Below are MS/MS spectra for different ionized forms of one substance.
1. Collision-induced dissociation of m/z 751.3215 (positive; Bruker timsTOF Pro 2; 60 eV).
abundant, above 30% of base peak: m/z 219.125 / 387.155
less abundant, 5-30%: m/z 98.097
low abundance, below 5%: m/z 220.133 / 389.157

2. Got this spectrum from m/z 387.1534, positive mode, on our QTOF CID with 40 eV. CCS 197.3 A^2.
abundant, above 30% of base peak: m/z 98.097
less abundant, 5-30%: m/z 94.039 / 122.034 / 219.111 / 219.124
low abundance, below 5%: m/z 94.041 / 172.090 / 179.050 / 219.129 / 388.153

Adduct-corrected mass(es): 364.1661 from 751.3215 as [2M+Na]+; 364.1642 from 387.1534 as [M+Na]+.
1. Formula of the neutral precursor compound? C19H20N6O2
2. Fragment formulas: from the [M+Na]+ precursor, 219.124 C11H15N4O+, 122.034 C5H4N3O+, 98.097 C6H12N+, 94.041 C4H4N3+
3. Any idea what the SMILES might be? Nc1nccnc1C(=O)N1CCCCCC1c1noc(-c2ccccc2)n1
